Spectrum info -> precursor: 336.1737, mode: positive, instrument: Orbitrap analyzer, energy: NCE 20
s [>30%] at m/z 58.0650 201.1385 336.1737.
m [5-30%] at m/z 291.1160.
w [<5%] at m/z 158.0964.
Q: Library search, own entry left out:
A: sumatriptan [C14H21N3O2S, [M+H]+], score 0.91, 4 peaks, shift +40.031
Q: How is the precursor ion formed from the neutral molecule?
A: [M+H]+
Q: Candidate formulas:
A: C16H27ClFNO3 (+0.2 ppm), C15H27FNO4P (+0.7 ppm), C17H25N3O2S (-1.0 ppm), C14H26FN3O3S (-4.4 ppm), C9H24ClF2N7O2 (+4.8 ppm); 16 CHNOPSFCl formulas within 5 ppm
Q: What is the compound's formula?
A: C17H25N3O2S
Q: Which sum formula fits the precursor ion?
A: C17H26N3O2S+
Q: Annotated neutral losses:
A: C2H7N (dimethylamine or ethylamine) to 291.1160
Q: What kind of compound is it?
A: Organoheterocyclic compounds > Indoles and derivatives > Tryptamines and derivatives
Q: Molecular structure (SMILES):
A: CN(C)CCc1c[nH]c2ccc(CS(=O)(=O)N3CCCC3)cc12
Q: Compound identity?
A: Almotriptan
